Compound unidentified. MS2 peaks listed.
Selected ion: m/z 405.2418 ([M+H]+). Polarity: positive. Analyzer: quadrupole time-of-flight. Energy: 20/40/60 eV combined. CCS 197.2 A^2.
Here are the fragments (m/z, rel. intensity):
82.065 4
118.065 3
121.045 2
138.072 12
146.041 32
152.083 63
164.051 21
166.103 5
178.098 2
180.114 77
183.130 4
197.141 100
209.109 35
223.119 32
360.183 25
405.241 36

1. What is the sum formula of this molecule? C20H29FN6O2
2. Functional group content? tertiary amine, urea, benzene ring, aryl fluoride
3. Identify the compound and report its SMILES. CN(C)C(CNC(=O)NCCCn1nc2n(c1=O)CCCC2)c1cccc(F)c1
